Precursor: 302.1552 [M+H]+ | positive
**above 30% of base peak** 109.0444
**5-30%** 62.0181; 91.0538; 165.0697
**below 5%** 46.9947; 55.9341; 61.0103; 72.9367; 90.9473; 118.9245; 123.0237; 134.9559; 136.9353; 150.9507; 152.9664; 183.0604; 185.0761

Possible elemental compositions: C18H20FNO2 (+0.4 ppm), C10H22ClF2N5O (-0.6 ppm), C13H20F5NO (+4.7 ppm); 13 CHNOPSFCl formulas within 5 ppm
Candidate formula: C18H20FNO2
What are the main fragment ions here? 165.0697 C13H9+, 109.0444 C7H6F+, 91.0538 C7H7+
From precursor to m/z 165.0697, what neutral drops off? C5H12FNO2
Telltale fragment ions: 109.0444 = fluorobenzyl, 91.0538 = benzyl/tropylium
In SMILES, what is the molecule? COc1cccc(CNC2CC2)c1OCc1ccccc1F
Proposed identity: N-{2-[(2-fluorobenzyl)oxy]-3-methoxybenzyl}cyclopropanamine
Instrument: Orbitrap ID-X
CE: 60% (normalized)
